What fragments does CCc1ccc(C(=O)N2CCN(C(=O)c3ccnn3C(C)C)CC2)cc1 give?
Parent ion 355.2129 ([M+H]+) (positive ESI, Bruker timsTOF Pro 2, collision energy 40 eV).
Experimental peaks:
strong (>30%): 133.0656
medium (5-30%): 105.0709
weak (<5%): 79.0556 103.0551
Ion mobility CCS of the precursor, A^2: 188.6
